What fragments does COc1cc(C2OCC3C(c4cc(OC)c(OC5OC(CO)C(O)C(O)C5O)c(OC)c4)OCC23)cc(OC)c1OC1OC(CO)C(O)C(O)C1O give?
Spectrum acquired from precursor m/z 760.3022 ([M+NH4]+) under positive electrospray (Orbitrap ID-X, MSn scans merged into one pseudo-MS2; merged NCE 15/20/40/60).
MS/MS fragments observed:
102.046 ... 63 "C8H6+"
115.054 ... 341 "C9H7+"
117.070 ... 243
128.062 ... 60
130.041 ... 44 "C9H6O+"
145.065 ... 471 "C10H9O+"
147.044 ... 58 "C9H7O2+"
156.057 ... 149 "C11H8O+"
167.070 ... 95 "C9H11O3+"
173.060 ... 483 "C11H9O2+"
175.039 ... 44 "C10H7O3+"
190.062 ... 247 "C11H10O3+"
203.070 ... 85 "C12H11O3+"
205.086 ... 547 "C12H13O3+"
217.086 ... 186 "C13H13O3+"
235.096 ... 174 "C13H15O4+"
265.107 ... 1000 "C14H17O5+"
401.159 ... 225 "C22H25O7+"
419.169 ... 49 "C22H27O8+"
